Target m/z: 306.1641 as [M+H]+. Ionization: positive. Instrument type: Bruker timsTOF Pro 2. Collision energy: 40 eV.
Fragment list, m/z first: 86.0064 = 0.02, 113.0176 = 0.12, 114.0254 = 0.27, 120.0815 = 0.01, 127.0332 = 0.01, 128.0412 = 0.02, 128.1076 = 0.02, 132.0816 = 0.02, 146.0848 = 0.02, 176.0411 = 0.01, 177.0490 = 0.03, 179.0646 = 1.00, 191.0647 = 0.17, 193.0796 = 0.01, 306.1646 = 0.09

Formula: C16H23N3OS
Smiles: Cc1nc2scc(C3CC3)n2c1CNC1COCC1(C)C
Name: N-({3-cyclopropyl-6-methylimidazo[2,1-b][1,3]thiazol-5-yl}methyl)-4,4-dimethyloxolan-3-amine
